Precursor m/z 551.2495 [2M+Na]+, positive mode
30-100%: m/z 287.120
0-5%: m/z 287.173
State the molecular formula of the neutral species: C14H20N2OS. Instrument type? Bruker timsTOF Pro 2. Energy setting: 60 eV. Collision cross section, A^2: 231.8.
